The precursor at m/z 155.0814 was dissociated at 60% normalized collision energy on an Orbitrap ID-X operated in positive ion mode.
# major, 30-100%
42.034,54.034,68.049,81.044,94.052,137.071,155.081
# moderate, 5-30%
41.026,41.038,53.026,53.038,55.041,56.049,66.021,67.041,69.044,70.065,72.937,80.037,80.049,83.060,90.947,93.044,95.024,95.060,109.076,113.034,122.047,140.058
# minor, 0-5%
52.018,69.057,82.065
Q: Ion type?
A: [M+H]+
Q: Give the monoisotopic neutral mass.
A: 154.0742
Q: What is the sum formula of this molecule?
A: C7H10N2O2
Q: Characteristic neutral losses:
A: CH3 (a methyl radical) to 140.058; H2O (water) to 137.071; CH2O2 (formic acid (or H2O + CO)) to 109.076
Q: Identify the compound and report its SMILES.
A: CCc1cc(C(=O)O)nn1C
